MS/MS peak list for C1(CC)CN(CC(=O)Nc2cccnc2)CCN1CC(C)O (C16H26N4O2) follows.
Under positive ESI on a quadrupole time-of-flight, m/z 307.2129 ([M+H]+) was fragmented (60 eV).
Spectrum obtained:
HIGH | 107.061 [C6H7N2+],111.092 [C6H11N2+]
MID | 82.066 [C5H8N+],84.081 [C5H10N+],95.061 [C5H7N2+],97.077 [C5H9N2+],100.077 [C5H10NO+],121.040 [C6H5N2O+]
